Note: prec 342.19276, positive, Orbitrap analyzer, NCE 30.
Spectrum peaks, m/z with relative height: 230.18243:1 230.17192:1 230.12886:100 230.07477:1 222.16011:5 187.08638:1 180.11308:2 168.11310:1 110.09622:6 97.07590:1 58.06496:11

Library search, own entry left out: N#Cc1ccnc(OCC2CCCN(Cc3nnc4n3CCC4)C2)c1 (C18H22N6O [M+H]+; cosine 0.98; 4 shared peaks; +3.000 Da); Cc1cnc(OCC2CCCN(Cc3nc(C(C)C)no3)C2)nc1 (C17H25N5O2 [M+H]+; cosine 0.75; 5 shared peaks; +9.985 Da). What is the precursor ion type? [M+H]+. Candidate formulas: C18H23N5O2 (+0.9 ppm), C10H27N7O4S (+2.8 ppm), C13H24ClN9 (+3.4 ppm), C16H28N3O3P (-3.9 ppm), C17H28ClN3O2 (-4.5 ppm); 16 CHNOPSFCl formulas within 5 ppm. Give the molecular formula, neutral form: C18H23N5O2. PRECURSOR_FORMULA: C18H24N5O2+. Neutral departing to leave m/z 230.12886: C5H8N2O. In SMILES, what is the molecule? CC(C)c1noc(CN2CCCC(COc3cc(C#N)ccn3)C2)n1.
